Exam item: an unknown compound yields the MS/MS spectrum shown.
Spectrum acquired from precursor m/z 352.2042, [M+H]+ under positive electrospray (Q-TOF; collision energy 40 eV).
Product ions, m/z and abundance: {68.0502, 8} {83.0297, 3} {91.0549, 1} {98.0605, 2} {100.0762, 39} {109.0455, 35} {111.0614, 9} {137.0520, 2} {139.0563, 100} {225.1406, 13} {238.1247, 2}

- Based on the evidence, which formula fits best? C18H26FN3O3
- Propose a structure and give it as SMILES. COc1ccc(F)cc1CN1CCN(C(=O)C2CC(OC)CN2)CC1
